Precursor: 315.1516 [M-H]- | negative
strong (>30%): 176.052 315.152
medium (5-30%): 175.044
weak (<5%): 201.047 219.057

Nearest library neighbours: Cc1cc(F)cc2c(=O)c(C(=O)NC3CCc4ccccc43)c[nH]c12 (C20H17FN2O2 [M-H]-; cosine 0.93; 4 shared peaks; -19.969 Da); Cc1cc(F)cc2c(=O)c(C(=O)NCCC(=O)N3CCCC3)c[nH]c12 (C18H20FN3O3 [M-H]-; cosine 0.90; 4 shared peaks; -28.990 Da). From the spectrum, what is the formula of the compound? C18H21FN2O2. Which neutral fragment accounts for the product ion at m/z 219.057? C7H12. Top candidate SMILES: c12[nH]cc(C(=O)NC3CCCC3(C)C)c(=O)c1cc(F)cc2C. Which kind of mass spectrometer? Bruker timsTOF Pro 2. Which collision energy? 40 eV. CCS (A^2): 178.4.
